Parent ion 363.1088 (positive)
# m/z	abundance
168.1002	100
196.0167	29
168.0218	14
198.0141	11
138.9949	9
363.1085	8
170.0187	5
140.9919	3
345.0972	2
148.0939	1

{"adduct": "[M+H]+", "neutral_mass": "362.1009", "candidate_formulas": "C12H24Cl2N2O6 (+1.1 ppm), C16H18ClF3N2O2 (+1.7 ppm), C20H10N8 (-3.6 ppm), C14H17ClF6N2 (+8.5 ppm), C21H18ClF3 (-9.4 ppm); 118 CHNOPSFCl formulas within 10 ppm", "formula": "C16H18ClF3N2O2", "fragments": "196.0167 C9H7ClNO2+, 168.1002 C7H13F3N+, 138.9949 C7H4ClO+", "smiles": "CC1(C)C(C(F)(F)F)CCN1C(=O)CNC(=O)c1cccc(Cl)c1", "instrument": "Bruker timsTOF Pro 2", "collision_energy": "20 eV", "ccs": "182.5"}
